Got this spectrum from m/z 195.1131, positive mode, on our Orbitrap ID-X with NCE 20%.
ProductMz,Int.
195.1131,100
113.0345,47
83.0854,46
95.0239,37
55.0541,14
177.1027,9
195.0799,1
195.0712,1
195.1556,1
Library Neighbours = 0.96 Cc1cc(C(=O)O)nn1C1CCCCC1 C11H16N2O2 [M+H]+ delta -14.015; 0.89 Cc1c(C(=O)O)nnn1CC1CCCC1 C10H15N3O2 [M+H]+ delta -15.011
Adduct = [M+H]+
Neutral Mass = 194.1055
Candidate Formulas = C10H14N2O2 (+1.5 ppm), C7H15FN2O3 (-4.4 ppm)
Formula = C10H14N2O2
Fragments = 113.0345 C4H5N2O2+; 95.0239 C4H3N2O+; 83.0854 C6H11+
Smiles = O=C(O)c1ccn(C2CCCCC2)n1
